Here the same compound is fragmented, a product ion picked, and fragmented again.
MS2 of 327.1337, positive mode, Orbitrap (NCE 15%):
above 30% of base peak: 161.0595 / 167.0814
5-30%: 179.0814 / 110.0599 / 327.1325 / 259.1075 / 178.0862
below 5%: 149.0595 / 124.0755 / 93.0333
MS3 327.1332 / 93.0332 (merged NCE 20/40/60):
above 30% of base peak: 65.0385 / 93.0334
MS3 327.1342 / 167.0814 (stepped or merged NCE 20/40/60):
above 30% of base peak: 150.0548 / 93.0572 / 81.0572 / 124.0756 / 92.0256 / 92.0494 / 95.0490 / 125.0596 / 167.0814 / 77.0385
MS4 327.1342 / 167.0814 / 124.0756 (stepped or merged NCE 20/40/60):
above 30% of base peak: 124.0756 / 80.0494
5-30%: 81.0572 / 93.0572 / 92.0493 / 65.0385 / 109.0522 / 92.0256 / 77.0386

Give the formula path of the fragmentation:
C18H19N2O4+, minus C12H14N2O3 gives C6H5O+
C18H19N2O4+, minus C10H8O2 gives C8H11N2O2+, minus CHNO gives C7H10NO+
- Precursor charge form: [M+H]+
- Composition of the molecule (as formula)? C18H18N2O4
- State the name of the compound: 1-(2,2-di(furan-2-yl)ethyl)-3-(3-methoxyphenyl)urea
- Output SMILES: COc1cccc(NC(=O)NCC(c2ccco2)c2ccco2)c1
